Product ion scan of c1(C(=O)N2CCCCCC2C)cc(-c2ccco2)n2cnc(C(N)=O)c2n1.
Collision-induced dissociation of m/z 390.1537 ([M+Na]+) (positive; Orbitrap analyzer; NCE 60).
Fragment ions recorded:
#mz,Relative,assignment
55.0540,100,C4H7+
67.0541,28,C5H7+
118.0281,74,
119.0321,30,
188.0449,25,
